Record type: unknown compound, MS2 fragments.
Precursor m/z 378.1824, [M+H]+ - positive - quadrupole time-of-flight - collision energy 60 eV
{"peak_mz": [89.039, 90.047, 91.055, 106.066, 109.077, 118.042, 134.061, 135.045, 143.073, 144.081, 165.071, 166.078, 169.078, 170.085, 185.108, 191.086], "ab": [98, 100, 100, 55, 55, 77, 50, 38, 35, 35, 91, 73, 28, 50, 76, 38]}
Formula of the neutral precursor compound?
C22H23N3O3
In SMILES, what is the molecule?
c1(Cn2nc(C)cc2C)cccc(C(=O)NC(Cc2ccccc2)C(=O)O)c1
